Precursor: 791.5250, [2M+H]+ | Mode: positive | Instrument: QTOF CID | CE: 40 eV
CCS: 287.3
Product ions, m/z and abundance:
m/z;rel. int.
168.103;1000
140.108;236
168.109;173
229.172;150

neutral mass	395.2573
precursor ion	C48H67N6O4+
fragments	229.172 C15H21N2+, 168.103 C9H14NO2+, 140.108 C8H14NO+
formula	C24H33N3O2
rdbe	10
groups	amide, benzene ring, indole, piperidine
smiles	CCC(=O)N1CCCCC1C(=O)N1CCC(c2c[nH]c3c(CC)cccc23)CC1
name	1-{2-[4-(7-ethyl-1H-indol-3-yl)piperidine-1-carbonyl]piperidin-1-yl}propan-1-one
